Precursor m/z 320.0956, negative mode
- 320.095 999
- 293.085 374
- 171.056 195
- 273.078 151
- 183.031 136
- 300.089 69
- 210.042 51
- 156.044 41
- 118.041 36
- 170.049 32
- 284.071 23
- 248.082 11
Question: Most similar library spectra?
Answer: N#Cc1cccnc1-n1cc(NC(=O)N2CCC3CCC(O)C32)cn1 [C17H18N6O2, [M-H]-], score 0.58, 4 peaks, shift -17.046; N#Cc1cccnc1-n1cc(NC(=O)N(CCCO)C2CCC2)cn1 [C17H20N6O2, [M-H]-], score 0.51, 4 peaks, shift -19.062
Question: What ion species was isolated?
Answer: [M-H]-
Question: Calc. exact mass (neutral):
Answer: 321.1026
Question: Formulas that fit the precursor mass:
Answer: C17H12FN5O (+0.9 ppm), C13H17F2NO6 (+1.5 ppm), C11H14F3N5O3 (-6.2 ppm); 52 CHNOPSFCl formulas within 10 ppm
Question: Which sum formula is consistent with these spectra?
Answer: C17H12FN5O
Question: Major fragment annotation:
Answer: 293.085 C16H10FN4O-, 273.078 C16H9N4O-, 183.031 C9H3N4O-
Question: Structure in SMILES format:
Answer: c1cc(C)cc(F)c1C(=O)Nc1cnn(-c2ncccc2C#N)c1
Question: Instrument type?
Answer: Bruker timsTOF Pro 2
Question: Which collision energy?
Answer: 20 eV
Question: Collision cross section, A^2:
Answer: 181.3
